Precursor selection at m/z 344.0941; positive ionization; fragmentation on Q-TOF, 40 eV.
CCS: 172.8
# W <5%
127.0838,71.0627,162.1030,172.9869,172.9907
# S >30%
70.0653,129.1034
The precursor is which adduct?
[M+H]+
Molecular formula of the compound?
C15H19Cl2N3O2
What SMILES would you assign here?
CNC(=O)C1CCCN1C(=O)NCCc1cc(Cl)cc(Cl)c1
